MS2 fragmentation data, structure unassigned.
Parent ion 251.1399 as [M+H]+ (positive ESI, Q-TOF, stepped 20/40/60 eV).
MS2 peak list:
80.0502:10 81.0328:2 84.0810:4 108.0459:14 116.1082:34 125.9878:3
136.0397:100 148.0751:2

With [M+H]+ as the ion type, we get M = 251.1399 - 1.0073 = 250.1326.
For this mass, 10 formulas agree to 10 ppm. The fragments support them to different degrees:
C10H19FN2O4 -1.0 ppm, 23%
C13H18N2O3 +3.5 ppm, 96%
C11H15FN6 -6.4 ppm, 30%
C8H19ClN6O +6.9 ppm, 81%
C7H19N6O2P +7.6 ppm, 90%
The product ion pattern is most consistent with C13H18N2O3 (mass error +3.5 ppm, RDBE 6).
Candidate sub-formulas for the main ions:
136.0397 C7H6NO2+, loss of C6H13NO
116.1082 C6H14NO+, loss of C7H5NO2
108.0459 C6H6NO+, loss of C7H13NO2
84.0810 C5H10N+, loss of C8H9NO3
80.0502 C5H6N+, loss of C8H13NO3
Possible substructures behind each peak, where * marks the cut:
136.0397 *C(=O)c1ccc(C)[nH]c1=O
116.1082 *N(CCOC)C1CC1
108.0459 *c1ccc(C)[nH]c1=O
84.0810 *CCN(*)C1CC1
What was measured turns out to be COCCN(C(=O)c1ccc(C)[nH]c1=O)C1CC1, i.e. C13H18N2O3.
